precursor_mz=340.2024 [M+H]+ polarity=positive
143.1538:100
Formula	C17H26FN3O3
Fragments	143.1538 C8H19N2+
Rdbe	6
Smiles	COc1cc(F)c(NC(=O)N2CCCN(C(C)C)CC2)cc1OC
Instrument	Orbitrap ID-X
Collision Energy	NCE 20
